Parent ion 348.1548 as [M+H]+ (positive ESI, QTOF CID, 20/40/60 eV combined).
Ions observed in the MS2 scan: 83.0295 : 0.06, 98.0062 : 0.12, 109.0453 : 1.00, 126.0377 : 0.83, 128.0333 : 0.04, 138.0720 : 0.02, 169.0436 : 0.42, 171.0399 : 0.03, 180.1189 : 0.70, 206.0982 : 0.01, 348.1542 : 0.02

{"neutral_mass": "347.1468", "precursor_ion": "C18H23FN3OS+", "formula": "C18H22FN3OS", "rdbe": "9", "groups": "urea, benzene ring, thiazole, aryl fluoride", "name": "1-cyclobutyl-1-[(2-fluorophenyl)methyl]-3-[1-(1,3-thiazol-2-yl)propyl]urea", "smiles": "C1CCC1N(Cc1ccccc1F)C(=O)NC(CC)c1nccs1"}
